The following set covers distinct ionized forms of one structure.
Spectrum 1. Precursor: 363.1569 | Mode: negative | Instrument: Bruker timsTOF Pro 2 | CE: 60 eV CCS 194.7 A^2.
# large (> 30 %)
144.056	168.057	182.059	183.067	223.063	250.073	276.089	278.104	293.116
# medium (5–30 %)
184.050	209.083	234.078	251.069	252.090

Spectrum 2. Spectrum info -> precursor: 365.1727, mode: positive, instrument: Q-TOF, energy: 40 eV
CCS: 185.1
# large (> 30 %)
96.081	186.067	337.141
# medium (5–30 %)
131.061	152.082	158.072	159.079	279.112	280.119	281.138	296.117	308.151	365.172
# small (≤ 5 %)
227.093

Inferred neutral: 364.1642 from 363.1569 as [M-H]-, 364.1654 from 365.1727 as [M+H]+
Formula: C19H20N6O2
Fragments: from the [M-H]- precursor, 293.116 C15H13N6O-, 184.050 C10H6N3O-, 183.067 C10H7N4-, 168.057 C10H6N3-, 144.056 C8H6N3-
Smiles: Cc1nnc(C23CCC2CCN3C(=O)Cc2ccc(-n3cnnc3)cc2)o1
